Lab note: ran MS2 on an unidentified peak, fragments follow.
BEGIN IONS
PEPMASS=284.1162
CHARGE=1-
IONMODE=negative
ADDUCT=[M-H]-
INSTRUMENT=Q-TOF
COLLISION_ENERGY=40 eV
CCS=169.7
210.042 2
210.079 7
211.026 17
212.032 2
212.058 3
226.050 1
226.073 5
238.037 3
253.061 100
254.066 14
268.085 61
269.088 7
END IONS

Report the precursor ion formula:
C14H14N5O2-
Write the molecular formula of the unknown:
C14H15N5O2
Double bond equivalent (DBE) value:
10
Output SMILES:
COc1cc(Nc2ncnc3c2cnn3C)cc(OC)c1
Any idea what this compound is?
N-(3,5-dimethoxyphenyl)-1-methyl-1H-pyrazolo[3,4-d]pyrimidin-4-amine
